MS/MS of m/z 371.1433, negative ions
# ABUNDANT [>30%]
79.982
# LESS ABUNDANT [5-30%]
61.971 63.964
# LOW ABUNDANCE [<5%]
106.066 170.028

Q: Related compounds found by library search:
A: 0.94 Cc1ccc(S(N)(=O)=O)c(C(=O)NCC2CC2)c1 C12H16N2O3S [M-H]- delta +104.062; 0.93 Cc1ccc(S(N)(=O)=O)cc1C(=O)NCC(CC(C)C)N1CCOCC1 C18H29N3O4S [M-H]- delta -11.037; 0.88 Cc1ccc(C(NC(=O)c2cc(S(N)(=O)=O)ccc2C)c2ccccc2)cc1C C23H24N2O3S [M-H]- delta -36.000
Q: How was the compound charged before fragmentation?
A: [M-H]-
Q: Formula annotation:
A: C20H24N2O3S
Q: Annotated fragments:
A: 79.982 H2NO2S-; 63.964 O2S-; 61.971 NOS-
Q: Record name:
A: 2-methyl-5-sulfamoyl-N-[1-(5,6,7,8-tetrahydronaphthalen-2-yl)ethyl]benzamide
Q: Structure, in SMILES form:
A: Cc1ccc(S(N)(=O)=O)cc1C(=O)NC(C)c1ccc2c(c1)CCCC2
Q: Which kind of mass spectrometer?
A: Bruker timsTOF Pro 2
Q: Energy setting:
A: 60 eV
Q: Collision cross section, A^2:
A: 197.3
